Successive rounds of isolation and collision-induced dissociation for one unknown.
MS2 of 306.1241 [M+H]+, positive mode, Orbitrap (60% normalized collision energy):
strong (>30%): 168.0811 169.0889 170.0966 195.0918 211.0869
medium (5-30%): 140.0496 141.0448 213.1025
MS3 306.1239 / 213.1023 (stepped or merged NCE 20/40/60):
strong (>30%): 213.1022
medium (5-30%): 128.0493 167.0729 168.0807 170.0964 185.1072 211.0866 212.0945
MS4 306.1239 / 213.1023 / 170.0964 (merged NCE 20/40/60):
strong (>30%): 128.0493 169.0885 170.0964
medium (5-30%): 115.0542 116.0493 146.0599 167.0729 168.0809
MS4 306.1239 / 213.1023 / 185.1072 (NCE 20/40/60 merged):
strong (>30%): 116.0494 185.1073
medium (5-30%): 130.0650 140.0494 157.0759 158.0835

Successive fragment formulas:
C18H16N3O2+, minus C5H3NO gives C13H13N2O+, minus CHNO gives C12H12N+
C18H16N3O2+, minus C5H3NO gives C13H13N2O+, minus CO gives C12H13N2+
What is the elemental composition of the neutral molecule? C18H15N3O2. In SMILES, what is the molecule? C1CC1c1cc(C(=O)NN=Cc2ccoc2)c2ccccc2n1.
